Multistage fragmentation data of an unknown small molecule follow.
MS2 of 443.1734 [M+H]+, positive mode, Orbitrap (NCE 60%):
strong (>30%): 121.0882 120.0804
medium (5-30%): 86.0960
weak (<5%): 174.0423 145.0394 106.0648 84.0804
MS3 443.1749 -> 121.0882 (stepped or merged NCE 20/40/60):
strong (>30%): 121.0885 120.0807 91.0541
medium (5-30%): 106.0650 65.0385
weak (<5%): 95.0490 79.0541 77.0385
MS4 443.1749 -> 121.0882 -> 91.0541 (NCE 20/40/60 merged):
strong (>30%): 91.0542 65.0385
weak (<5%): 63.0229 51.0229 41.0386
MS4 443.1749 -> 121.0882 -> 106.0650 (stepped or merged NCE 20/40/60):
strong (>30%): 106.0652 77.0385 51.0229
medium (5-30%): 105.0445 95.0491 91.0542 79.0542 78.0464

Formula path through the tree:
C22H27N4O4S+ -(C14H16N3O4S)-> C8H11N+ -(CH4N)-> C7H7+
C22H27N4O4S+ -(C14H16N3O4S)-> C8H11N+ -(CH3)-> C7H8N+
formula	C22H26N4O4S
name	N,2-DIMETHYL-N-(4-METHYLPHENYL)-5-[4-(PIPERIDINE-1-CARBONYL)-1H-PYRAZOL-5-YL]FURAN-3-SULFONAMIDE
smiles	c1cc(C)ccc1N(C)S(=O)(=O)c1cc(-c2[nH]ncc2C(=O)N2CCCCC2)oc1C
